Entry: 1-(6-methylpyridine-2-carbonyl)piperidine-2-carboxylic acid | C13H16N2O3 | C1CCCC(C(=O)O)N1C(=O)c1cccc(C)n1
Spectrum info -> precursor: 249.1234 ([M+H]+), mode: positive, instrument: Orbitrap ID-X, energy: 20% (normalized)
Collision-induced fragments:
strong (>30%): 84.0802 203.1176 249.1232
medium (5-30%): 110.0595 138.0545
weak (<5%): 231.1128
